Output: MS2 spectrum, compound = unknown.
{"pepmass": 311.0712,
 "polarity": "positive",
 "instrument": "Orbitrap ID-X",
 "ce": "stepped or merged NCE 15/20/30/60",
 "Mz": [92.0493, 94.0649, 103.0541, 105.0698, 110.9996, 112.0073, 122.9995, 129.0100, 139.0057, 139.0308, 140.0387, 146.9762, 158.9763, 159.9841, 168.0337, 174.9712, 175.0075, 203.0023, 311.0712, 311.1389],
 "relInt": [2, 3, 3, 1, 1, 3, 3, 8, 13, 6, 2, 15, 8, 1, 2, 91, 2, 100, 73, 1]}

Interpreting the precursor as [M+H]+ gives M = 311.0712 - 1.0073, i.e. 310.0639 Da.
Exam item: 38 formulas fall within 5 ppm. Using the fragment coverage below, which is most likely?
C15H16Cl2N2O -0.1 ppm, 100%
C14H16ClN2O2P +0.4 ppm, 100%
C9H13F2N4O4P -1.0 ppm, 100%
C11H17ClFN2O3P -3.3 ppm, 100%
C12H17Cl2FN2O2 -3.8 ppm, 93%
Rather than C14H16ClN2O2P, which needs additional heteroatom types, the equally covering C15H16Cl2N2O is selected (-0.1 ppm, RDBE 8).
Going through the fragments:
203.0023 C9H9Cl2O+, loss of C6H8N2
174.9712 C7H5Cl2O+, loss of C8H12N2
158.9763 C7H5Cl2+, loss of C8H12N2O
146.9762 C6H5Cl2+, loss of C9H12N2O
139.0308 C8H8Cl+, loss of C7H9ClN2O
Putative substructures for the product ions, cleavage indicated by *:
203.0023 *Cc1cc(Cl)cc(Cl)c1OCC
158.9763 *Cc1cc(Cl)cc(Cl)c1*
146.9762 *c1cc(Cl)cc(Cl)c1*
Formula C15H16Cl2N2O - structure CCOc1c(Cl)cc(Cl)cc1CNCc1cccnc1.
